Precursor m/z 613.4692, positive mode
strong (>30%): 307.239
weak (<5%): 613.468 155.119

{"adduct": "[2M+H]+", "formula": "C18H30N2O2", "precursor_ion": "C36H61N4O4+", "fragments": "307.239 C18H31N2O2+", "groups": "amide; lactam", "smiles": "C1CC(=O)NC(C2CC2)C1NC(=O)C1CC(C)CC(C)(C)C1", "instrument": "Bruker timsTOF Pro 2", "collision_energy": "20 eV", "ccs": "248.7"}
